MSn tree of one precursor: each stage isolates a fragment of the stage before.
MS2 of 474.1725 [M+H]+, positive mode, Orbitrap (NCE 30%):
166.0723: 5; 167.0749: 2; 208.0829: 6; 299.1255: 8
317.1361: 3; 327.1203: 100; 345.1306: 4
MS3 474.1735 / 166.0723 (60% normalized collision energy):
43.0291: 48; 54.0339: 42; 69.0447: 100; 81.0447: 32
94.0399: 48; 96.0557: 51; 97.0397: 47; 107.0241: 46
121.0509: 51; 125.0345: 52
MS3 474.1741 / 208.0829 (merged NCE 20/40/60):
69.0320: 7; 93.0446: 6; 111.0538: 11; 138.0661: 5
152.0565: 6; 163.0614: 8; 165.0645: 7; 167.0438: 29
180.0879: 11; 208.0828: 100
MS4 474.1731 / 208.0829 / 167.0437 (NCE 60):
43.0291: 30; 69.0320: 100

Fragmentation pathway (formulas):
C20H24N7O7+, minus C14H16N2O6 gives C6H8N5O+
C20H24N7O7+, minus C12H14N2O5 gives C8H10N5O2+, minus C3H5 gives C5H5N5O2+
FORMULA: C20H23N7O7
NP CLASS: Alkaloids / Pseudoalkaloids / pteridine alkaloids
SMILES: Nc1nc(=O)c2c([nH]1)NCC(CNc1ccc(C(=O)NC(CCC(=O)O)C(=O)O)cc1)N2C=O
NAME: Calcium levofolinate
